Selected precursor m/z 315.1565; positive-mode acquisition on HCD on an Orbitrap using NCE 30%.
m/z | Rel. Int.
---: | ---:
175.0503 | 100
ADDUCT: [M+H]+
FORMULA: C15H18N6O2
PRECURSOR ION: C15H19N6O2+
FRAGMENTS: 175.0503 C9H7N2O2+
RDBE: 10
SMILES: CC(C)c1n[nH]c(CNC(=O)c2ccc3[nH]c(=O)n(C)c3c2)n1
